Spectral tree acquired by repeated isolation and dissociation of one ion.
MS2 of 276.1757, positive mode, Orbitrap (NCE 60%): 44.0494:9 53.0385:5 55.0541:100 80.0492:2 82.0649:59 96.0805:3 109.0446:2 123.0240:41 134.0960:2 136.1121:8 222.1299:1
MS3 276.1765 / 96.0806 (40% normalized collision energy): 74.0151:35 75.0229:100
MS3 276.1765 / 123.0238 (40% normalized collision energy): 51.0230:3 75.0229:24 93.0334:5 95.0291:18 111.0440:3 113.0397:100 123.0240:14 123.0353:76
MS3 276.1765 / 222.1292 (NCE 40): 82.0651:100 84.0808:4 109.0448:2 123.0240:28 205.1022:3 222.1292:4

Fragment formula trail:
C17H23FNO+, minus C11H13FO gives C6H10N+
C17H23FNO+, minus C10H19N gives C7H4FO+
C17H23FNO+, minus C4H6 gives C13H17FNO+
Q: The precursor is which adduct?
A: [M+H]+
Q: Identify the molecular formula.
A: C17H22FNO
Q: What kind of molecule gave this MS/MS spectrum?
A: Organic oxygen compounds > Organooxygen compounds > Carbonyl compounds
Q: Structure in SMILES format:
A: C(=O)(CC1CCN(CC2CC2)CC1)c1ccc(F)cc1
